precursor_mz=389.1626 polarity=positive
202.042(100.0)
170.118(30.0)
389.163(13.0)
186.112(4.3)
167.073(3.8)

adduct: [M+H]+
candidate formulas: C21H25ClN2O3 (-0.1 ppm), C20H25N2O4P (+0.3 ppm), C12H18F6N8 (-1.4 ppm), C18H26ClFN2O4 (-3.1 ppm); 53 CHNOPSFCl formulas within 5 ppm
formula: C21H25ClN2O3
precursor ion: C21H26ClN2O3+
class: Benzenoids > Benzene and substituted derivatives > Benzylethers
groups: carboxylic acid, tertiary amine, benzene ring, pyridine, piperidine, aryl chloride
smiles: O=C(O)CCCN1CCC(OC(c2ccc(Cl)cc2)c2ccccn2)CC1
name: Bepotastine
instrument: Orbitrap ID-X
collision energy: NCE 20
